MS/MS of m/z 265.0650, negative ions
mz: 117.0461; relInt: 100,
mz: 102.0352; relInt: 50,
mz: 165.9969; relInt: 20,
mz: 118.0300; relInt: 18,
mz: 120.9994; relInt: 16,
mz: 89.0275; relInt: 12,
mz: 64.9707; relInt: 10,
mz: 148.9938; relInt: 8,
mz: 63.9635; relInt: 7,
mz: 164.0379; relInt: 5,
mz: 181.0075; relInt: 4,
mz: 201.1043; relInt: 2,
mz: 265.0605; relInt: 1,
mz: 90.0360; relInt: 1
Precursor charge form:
[M-H]-
How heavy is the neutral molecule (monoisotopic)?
266.0725
Possible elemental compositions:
C12H14N2O3S (-0.9 ppm), C13H7FN6 (+2.5 ppm), C9H12F2N2O5 (+3.2 ppm), C9H15FN2O4S (-5.2 ppm); 31 CHNOPSFCl formulas within 10 ppm
Molecular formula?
C12H14N2O3S
Structural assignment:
N#Cc1cccc(S(=O)(=O)NCC2CCOC2)c1
Instrument:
Bruker timsTOF Pro 2
CE:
40 eV
Collision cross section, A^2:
160.1
